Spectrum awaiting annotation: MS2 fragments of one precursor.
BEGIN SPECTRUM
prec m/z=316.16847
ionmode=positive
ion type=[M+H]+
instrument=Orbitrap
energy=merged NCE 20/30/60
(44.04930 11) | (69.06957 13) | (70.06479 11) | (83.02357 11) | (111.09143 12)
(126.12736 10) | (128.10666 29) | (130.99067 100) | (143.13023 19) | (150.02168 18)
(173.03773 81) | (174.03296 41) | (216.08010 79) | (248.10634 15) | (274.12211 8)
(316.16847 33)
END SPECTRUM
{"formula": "C14H25N3O3S", "smiles": "CC(C)C1CN(S(=O)(=O)c2cnn(C(C)C)c2)CCCO1", "name": "2-(propan-2-yl)-4-{[1-(propan-2-yl)-1H-pyrazol-4-yl]sulfonyl}-1,4-oxazepane"}
